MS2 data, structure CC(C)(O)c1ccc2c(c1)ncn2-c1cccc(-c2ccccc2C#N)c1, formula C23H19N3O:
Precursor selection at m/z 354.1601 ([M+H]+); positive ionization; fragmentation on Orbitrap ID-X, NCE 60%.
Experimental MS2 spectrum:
m/z & I(rel) & assignment \\
59.0489 & 22 & C3H7O+ \\
92.0491 & 9 &  \\
296.1189 & 51 & C20H14N3+ \\
308.1190 & 4 & C21H14N3+ \\
336.1498 & 13 & C23H18N3+ \\
338.1293 & 100 & C22H16N3O+ \\
339.1373 & 4 & C22H17N3O+ \\
354.1603 & 12 & C23H20N3O+ \\
